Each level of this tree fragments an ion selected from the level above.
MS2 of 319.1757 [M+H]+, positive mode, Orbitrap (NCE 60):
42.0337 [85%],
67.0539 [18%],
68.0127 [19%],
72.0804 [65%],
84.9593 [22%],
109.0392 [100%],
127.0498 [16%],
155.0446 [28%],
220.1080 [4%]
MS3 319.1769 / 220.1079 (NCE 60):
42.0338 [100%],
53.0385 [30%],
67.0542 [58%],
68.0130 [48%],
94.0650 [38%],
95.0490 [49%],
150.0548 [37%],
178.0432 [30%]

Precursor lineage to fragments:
C16H23N4O3+, minus C5H9NO gives C11H14N3O2+
{"formula": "C16H22N4O3", "smiles": "COc1cc(C(=O)N2CCCC(C(=O)N3CCCC3)C2)ncn1"}
